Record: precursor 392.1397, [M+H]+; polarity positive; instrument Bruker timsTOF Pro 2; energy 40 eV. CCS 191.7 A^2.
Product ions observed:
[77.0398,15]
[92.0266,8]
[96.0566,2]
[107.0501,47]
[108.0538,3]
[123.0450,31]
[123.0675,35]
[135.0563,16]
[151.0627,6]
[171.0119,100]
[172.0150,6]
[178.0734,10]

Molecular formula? C17H21N5O4S
Any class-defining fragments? 77.0398 = phenyl
Name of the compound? 4-methoxy-N-{2-methyl-1-[3-(1-methyl-1H-pyrazol-3-yl)-1,2,4-oxadiazol-5-yl]propyl}benzene-1-sulfonamide
Assigned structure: COc1ccc(S(=O)(=O)NC(c2nc(-c3ccn(C)n3)no2)C(C)C)cc1
